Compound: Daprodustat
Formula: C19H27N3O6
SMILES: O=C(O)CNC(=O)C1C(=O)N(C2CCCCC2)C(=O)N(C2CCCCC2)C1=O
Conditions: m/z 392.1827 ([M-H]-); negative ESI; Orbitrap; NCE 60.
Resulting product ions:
(41.9981 3)
(54.0344 10)
(98.0242 3)
(100.0034 4)
(122.0969 100)
(141.1026 2)
(166.0866 4)
(179.1181 9)
(209.0922 9)
(223.1806 23)
(291.1704 23)
